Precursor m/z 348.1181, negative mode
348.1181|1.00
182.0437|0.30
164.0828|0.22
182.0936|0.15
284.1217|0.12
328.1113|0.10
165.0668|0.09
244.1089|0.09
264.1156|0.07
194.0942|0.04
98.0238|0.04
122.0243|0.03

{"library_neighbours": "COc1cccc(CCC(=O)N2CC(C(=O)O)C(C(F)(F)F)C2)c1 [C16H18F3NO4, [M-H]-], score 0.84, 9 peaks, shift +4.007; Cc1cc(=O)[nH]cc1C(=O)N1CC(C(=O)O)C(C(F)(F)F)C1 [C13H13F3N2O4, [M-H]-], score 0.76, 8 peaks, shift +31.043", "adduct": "[M-H]-", "candidate_formulas": "C14H18F3N3O4 (+1.2 ppm), C15H19F4N3S (+5.1 ppm), C15H25FNO3PS (-6.6 ppm), C12H17F6N3O2 (+8.3 ppm); 75 CHNOPSFCl formulas within 10 ppm", "formula": "C14H18F3N3O4", "rdbe": "6", "smiles": "C(=O)(CCc1nc(C(C)C)no1)N1CC(C(=O)O)C(C(F)(F)F)C1", "instrument": "Bruker timsTOF Pro 2", "collision_energy": "stepped 20/40/60 eV", "ccs": "180.8"}
